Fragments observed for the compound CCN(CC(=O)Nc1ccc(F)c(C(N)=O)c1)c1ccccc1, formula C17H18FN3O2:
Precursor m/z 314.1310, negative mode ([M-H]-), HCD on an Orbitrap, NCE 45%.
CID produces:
strong (>30%): 41.998 [CNO-] 110.041 [C6H5FN-] 153.046
medium (5-30%): 132.045 [C8H6NO-] 136.020 193.041 243.093 314.130 [C17H17FN3O2-]
weak (<5%): 92.050 [C6H6N-] 159.019 [C8H3N2O2-] 160.076 [C10H10NO-]
